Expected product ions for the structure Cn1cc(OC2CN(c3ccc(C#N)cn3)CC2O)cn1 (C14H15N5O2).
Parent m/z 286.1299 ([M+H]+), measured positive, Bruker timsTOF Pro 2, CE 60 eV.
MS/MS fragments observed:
dominant: 103.0297 [C6H3N2+], 132.0567 [C7H6N3+], 172.0878 [C10H10N3+], 142.0533 [C9H6N2+]
intermediate: 143.0610 [C9H7N2+], 144.0572 [C8H6N3+], 170.0720 [C10H8N3+], 157.0643
Ion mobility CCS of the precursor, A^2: 174.2
